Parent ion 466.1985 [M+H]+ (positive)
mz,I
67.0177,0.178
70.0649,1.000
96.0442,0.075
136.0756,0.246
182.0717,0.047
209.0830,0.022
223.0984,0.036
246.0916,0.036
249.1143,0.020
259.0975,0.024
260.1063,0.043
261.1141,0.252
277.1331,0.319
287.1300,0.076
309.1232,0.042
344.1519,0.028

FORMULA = C26H23N7O2
PRECURSOR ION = C26H24N7O2+
FRAGMENTS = 261.1141 C16H13N4+; 223.0984 C13H11N4+; 136.0756 C8H10NO+; 96.0442 C5H6NO+; 70.0649 C4H8N+; 67.0177 C4H3O+
DIAGNOSTIC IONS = 70.0649 = pyrrolinium (proline/pyrrolidine immonium)
SMILES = C1(c2nc(-c3ccc(C(=O)Nc4ccccn4)cc3)c3c(N)nccn23)CCCN1C(=O)C#CC
NAME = Acalabrutinib
INSTRUMENT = Orbitrap ID-X
COLLISION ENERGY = 60% (normalized)
